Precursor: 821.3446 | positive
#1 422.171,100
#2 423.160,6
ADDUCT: [2M+Na]+
FORMULA: C21H25N3O5
INSTRUMENT: Bruker timsTOF Pro 2
COLLISION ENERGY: 20 eV
CCS: 287.4
